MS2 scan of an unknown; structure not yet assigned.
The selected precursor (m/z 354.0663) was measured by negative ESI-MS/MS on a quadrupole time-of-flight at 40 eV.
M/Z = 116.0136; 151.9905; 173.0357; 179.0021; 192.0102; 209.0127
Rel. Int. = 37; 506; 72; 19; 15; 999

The [M-H]- assignment implies a neutral mass of 354.0663 + 1.0073 = 355.0736 Da.
Taking C18H14ClN3O3 from the 112 candidates at 10 ppm (+3.4 ppm error, RDBE 13).
Annotated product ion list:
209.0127 C9H6ClN2O2-, loss of C9H7NO
173.0357 C9H5N2O2-, loss of C9H8ClNO
151.9905 C7H3ClNO-, loss of C11H10N2O2
116.0136 C7H2NO-, loss of C11H11ClN2O2
Parts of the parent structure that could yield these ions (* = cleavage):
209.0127 *C(=O)Nc1cc(Cl)ccc1C(=O)NC
173.0357 *C(=O)Nc1cc(*)ccc1C(=O)NC
Spectrum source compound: CNC(=O)c1ccc(Cl)cc1NC(=O)c1cc(-c2ccccc2)no1, C18H14ClN3O3.
